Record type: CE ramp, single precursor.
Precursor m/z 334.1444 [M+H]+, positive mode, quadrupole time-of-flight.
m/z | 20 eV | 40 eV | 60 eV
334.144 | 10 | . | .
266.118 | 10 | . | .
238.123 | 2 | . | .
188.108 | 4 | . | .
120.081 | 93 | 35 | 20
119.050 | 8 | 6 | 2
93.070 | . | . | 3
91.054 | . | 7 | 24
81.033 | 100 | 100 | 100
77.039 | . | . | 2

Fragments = 266.118 C17H16NO2+, 120.081 C8H10N+, 91.054 C7H7+, 81.033 C5H5O+
Formula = C21H19NO3
Smiles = Cc1ccc(N(Cc2ccco2)C(=O)C2Cc3ccccc3O2)cc1
